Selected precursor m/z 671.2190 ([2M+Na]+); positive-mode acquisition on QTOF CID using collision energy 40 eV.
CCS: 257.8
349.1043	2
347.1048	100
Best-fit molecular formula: C15H20N2O4S
Rings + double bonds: 7
